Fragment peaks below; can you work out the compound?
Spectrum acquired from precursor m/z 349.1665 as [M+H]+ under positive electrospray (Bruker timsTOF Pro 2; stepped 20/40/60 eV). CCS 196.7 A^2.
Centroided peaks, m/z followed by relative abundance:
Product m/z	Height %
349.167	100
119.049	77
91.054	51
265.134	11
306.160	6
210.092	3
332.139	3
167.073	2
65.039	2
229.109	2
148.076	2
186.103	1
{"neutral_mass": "348.1586", "precursor_ion": "C20H21N4O2+", "fragments": "306.160 C19H20N3O+, 119.049 C8H7O+, 91.054 C7H7+", "neutral_losses": "CHNO (isocyanic acid) to 306.160", "formula": "C20H20N4O2", "rdbe": "13", "groups": "amide; benzene ring; pyrazole", "smiles": "CCc1c(C(N)=O)cnn1-c1ccc(NC(=O)c2ccc(C)cc2)cc1"}
